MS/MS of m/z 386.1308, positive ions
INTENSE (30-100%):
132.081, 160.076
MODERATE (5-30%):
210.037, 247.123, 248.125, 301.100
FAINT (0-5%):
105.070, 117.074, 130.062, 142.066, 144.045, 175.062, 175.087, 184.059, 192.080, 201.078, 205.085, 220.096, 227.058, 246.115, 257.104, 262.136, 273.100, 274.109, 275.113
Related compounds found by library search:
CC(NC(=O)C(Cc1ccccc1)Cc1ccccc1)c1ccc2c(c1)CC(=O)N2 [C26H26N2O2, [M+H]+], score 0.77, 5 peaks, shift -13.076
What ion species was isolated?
[M+H]+
What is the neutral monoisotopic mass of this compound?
385.1238
What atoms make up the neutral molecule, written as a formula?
C20H17F2N3O3
Exercise: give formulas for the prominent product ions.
247.123 C17H15N2+; 210.037 C10H6F2NO2+; 132.081 C9H10N+
Q: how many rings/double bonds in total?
13
Resolved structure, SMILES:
CC(NC(=O)c1cc2c(OC(F)F)cccc2[nH]1)c1ccc2c(c1)CC(=O)N2
Instrument:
Bruker timsTOF Pro 2
Collision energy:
40 eV
CCS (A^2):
285.5
